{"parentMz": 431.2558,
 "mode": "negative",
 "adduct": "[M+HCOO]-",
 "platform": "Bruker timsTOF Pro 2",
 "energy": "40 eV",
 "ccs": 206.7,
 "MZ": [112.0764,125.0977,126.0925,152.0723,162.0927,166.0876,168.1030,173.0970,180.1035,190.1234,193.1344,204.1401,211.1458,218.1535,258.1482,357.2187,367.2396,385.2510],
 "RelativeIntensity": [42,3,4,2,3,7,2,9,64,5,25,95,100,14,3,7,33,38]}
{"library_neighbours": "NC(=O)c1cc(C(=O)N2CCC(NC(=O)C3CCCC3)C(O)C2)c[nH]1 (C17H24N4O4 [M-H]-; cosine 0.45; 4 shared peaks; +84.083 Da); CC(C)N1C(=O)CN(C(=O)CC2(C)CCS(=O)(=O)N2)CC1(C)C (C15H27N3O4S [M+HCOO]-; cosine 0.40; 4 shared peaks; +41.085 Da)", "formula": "C23H34N2O3", "smiles": "C1CCC1(C)C(=O)NCC1(O)CCN(C(=O)CC(c2ccccc2)C(C)C)C1"}
